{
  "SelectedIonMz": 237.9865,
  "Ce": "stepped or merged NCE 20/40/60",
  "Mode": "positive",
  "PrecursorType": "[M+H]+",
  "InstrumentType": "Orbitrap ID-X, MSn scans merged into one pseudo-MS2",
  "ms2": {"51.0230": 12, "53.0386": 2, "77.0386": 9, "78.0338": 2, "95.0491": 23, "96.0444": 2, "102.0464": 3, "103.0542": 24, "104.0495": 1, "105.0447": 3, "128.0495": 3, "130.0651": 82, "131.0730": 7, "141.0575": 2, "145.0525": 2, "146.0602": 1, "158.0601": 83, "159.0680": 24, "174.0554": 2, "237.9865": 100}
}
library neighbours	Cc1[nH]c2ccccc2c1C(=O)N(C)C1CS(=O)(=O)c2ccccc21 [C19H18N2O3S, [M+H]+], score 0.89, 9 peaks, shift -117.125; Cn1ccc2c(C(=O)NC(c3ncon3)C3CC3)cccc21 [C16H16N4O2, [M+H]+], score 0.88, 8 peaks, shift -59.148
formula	C10H8BrNO
class	Quinolines and derivatives / Haloquinolines
groups	phenol, benzene ring, pyridine, aryl bromide
smiles	c1(O)c(Br)cc(C)c2cccnc12
name	Tilbroquinol
